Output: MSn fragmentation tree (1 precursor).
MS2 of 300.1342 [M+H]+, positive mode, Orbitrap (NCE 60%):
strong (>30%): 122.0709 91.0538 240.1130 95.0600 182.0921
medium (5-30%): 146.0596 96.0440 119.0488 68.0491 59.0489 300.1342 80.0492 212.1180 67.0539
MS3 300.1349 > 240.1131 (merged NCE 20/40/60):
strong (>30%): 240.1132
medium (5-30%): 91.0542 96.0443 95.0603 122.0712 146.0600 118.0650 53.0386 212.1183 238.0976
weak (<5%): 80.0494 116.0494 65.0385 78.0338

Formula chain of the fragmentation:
C16H18N3O3+ -(C2H4O2)-> C14H14N3O+
Empirical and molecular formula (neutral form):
C16H17N3O3
SMILES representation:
COC(=O)C1CCn2c(nnc2C2Cc3ccccc3O2)C1
